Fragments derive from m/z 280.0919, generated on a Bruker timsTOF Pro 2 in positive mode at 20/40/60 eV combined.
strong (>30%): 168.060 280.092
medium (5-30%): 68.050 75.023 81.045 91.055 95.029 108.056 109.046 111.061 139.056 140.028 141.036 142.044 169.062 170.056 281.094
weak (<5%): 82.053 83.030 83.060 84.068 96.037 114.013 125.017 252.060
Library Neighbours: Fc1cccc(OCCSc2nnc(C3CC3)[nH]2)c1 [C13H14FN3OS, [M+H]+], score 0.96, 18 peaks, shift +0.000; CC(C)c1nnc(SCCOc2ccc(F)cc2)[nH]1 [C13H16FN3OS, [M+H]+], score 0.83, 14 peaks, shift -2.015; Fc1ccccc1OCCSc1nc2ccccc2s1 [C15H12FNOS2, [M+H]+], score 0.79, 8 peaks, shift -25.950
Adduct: [M+H]+
Formula: C13H14FN3OS
Fragments: 142.044 C5H8N3S+, 139.056 C8H8FO+, 109.046 C7H6F+, 95.029 C6H4F+, 91.055 C7H7+
Diagnostic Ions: 109.046 = fluorobenzyl
Smiles: Fc1ccccc1OCCSc1nnc(C2CC2)[nH]1
Name: 3-cyclopropyl-5-{[2-(2-fluorophenoxy)ethyl]sulfanyl}-4H-1,2,4-triazole
